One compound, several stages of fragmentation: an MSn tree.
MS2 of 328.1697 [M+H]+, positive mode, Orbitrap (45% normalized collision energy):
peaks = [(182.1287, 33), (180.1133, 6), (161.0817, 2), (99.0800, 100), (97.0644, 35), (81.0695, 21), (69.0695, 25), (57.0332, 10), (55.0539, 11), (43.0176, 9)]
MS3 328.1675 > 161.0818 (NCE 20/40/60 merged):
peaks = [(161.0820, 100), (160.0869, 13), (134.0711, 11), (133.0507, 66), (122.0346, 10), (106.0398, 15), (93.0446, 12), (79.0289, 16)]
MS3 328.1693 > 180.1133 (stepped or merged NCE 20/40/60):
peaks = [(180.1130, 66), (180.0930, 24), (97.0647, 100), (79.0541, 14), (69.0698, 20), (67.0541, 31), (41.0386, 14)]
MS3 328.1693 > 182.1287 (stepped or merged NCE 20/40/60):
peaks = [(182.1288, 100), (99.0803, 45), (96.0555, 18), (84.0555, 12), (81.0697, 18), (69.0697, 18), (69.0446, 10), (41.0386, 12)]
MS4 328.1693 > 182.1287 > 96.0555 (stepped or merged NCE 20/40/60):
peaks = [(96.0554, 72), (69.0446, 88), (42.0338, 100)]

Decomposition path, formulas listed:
C15H26N3O3S+ -(C6H12O2S)-> C9H14N3O+
C15H26N3O3S+ -(C6H10O2S)-> C9H16N3O+ -(C5H10O)-> C4H6N3+
- Neutral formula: C15H25N3O3S
- Structure, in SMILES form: O=S(=O)(Nc1cnn(CC2CCOCC2)c1)C1CCCCC1
